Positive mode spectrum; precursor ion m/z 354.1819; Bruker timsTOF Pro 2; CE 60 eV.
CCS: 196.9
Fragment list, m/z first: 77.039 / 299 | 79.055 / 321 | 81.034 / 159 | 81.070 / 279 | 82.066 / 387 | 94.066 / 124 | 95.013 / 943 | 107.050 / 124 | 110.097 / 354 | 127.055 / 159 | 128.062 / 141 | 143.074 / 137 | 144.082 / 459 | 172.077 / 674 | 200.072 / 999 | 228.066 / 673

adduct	[M+H]+
formula	C20H23N3O3
smiles	C(=O)(Nc1cc(C(=O)NC2CN3CCC2CC3)ccc1C)c1ccco1
name	N-[5-({1-azabicyclo[2.2.2]octan-3-yl}carbamoyl)-2-methylphenyl]furan-2-carboxamide
